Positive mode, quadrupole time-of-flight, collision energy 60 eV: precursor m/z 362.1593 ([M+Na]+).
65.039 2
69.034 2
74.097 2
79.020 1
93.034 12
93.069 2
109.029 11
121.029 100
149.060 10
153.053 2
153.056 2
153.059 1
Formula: C18H21N5O2
Fragments: 149.060 C9H9O2+; 121.029 C7H5O2+; 93.034 C6H5O+
Groups: methoxy; benzene ring; pyrazole
Smiles: COc1ccc(CNc2cncc(-n3nc(C)cc3C)n2)c(OC)c1
